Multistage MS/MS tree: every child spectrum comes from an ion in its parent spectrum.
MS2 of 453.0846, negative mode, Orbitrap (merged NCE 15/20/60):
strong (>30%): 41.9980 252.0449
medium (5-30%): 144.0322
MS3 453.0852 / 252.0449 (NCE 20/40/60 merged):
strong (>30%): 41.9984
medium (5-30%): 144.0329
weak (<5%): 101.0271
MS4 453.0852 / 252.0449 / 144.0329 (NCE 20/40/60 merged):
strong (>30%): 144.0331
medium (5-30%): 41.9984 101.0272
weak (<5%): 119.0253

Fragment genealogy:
C19H16F3N4O4S-, minus C9H6F3NO gives C10H10N3O3S-, minus C2H6NO2S gives C8H4N2O-
1. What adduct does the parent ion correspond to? [M-H]-
2. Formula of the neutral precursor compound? C19H17F3N4O4S
3. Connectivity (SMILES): O=C(NCc1ccc(C(F)(F)F)cc1)c1nnc(-c2ccc(S(=O)(=O)N(C)C)cc2)o1
4. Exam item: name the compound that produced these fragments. 5-[4-(DIMETHYLSULFAMOYL)PHENYL]-N-{[4-(TRIFLUOROMETHYL)PHENYL]METHYL}-1,3,4-OXADIAZOLE-2-CARBOXAMIDE
